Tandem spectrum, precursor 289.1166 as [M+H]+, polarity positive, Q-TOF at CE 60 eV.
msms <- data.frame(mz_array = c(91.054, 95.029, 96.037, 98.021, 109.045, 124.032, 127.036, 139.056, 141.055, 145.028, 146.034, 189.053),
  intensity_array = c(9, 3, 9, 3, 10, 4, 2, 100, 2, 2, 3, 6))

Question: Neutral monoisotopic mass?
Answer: 288.1086
Question: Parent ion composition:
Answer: C13H16F3N2O2+
Question: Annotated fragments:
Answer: 189.053 C9H8F3O+; 91.054 C7H7+
Question: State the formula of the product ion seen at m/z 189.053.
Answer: C9H8F3O+
Question: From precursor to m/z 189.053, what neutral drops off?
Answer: C4H8N2O
Question: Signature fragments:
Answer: 91.054 = benzyl/tropylium
Question: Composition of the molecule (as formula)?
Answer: C13H15F3N2O2
Question: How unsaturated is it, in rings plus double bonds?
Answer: 6
Question: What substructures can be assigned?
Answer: methoxy; urea; benzene ring; trifluoromethyl
Question: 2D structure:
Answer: C=CCNC(=O)NC(c1ccc(OC)cc1)C(F)(F)F
